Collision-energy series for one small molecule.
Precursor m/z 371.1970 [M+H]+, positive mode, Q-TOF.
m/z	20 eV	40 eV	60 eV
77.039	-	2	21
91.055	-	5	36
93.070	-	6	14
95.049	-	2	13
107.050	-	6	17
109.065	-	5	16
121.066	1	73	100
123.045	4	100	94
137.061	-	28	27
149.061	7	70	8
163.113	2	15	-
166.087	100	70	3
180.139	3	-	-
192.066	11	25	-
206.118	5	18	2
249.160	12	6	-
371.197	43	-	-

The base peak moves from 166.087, C9H12NO2+, at the lowest energy to 121.066, C8H9O+, at the highest.
1. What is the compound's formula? C21H26N2O4
2. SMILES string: COc1cccc(C(C)(C)CNC(=O)N2CCOc3cc(O)ccc3C2)c1
